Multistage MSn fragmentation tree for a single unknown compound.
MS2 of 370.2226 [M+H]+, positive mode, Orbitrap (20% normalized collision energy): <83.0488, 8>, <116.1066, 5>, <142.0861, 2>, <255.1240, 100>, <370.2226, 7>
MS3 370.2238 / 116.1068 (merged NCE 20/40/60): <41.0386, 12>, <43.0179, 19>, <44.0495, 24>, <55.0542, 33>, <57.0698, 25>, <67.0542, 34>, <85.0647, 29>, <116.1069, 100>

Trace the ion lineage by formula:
C20H28N5O2+, minus C14H14N4O gives C6H14NO+
Which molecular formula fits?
C20H27N5O2
Assigned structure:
CN(C(=O)N1CCC(c2nc(-c3ccccc3)n[nH]2)CC1)C1CCOCC1
Chemical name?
N-methyl-N-(oxan-4-yl)-4-(3-phenyl-1H-1,2,4-triazol-5-yl)piperidine-1-carboxamide
